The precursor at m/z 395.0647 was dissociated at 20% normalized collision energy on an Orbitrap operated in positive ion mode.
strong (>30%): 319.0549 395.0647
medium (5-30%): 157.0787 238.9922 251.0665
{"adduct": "[M+H]+", "neutral_mass": "394.0576", "formula": "C18H19ClN2O2S2", "fragments": "319.0549 C17H16ClO2S+; 251.0665 C12H15N2S2+; 238.9922 C11H8ClO2S+; 157.0787 C7H13N2S+", "smiles": "CC1(C)CC2(CC(c3cccs3)c3cc(Cl)c(O)cc3O2)NC(=S)N1"}
